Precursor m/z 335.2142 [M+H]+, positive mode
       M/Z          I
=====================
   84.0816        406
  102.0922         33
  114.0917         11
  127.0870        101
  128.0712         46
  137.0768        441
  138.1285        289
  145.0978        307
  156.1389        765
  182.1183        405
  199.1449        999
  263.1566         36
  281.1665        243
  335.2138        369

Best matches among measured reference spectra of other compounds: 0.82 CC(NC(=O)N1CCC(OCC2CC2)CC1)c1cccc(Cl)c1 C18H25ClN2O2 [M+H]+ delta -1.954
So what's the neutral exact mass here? 334.2057
Formula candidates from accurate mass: C16H28F2N2O3 (+0.4 ppm), C19H27FN2O2 (+3.8 ppm), C16H31FN2O2S (-6.3 ppm), C14H28ClFN6 (+6.4 ppm); 21 CHNOPSFCl formulas within 10 ppm
From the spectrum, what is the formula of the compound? C19H27FN2O2
Which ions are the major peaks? 199.1449 C10H19N2O2+, 182.1183 C10H16NO2+, 156.1389 C9H18NO+, 137.0768 C9H10F+, 84.0816 C5H10N+
Translate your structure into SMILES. Cc1cc(C(C)NC(=O)N2CCCC(OC3CCC3)C2)ccc1F
MS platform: Bruker timsTOF Pro 2
CE: 20 eV
CCS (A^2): 178.8
